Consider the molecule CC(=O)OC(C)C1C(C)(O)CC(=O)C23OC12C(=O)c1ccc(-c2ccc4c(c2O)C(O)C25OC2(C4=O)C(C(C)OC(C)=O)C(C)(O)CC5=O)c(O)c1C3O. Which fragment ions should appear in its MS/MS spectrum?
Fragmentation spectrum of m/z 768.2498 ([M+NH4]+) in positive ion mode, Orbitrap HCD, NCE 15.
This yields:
strong (>30%): 715.2012 655.1825 595.1612 551.1346 733.2117
